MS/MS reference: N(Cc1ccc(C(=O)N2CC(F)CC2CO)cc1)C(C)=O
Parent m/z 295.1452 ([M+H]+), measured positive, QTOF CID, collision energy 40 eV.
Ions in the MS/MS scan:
Mass | Int. | label
--- | --- | ---
77.0384 | 3 | C6H5+
79.0539 | 6 | C6H7+
89.0388 | 14 | C7H5+
91.0547 | 2 | C7H7+
102.0718 | 8 | C5H9FN+
105.0333 | 5 | C7H5O+
106.0655 | 40 | C7H8N+
107.0491 | 3 | C7H7O+
116.0496 | 5 | C8H6N+
134.0605 | 46 | C8H8NO+
148.0760 | 12 | C9H10NO+
176.0713 | 100 | 
CCS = 172.2
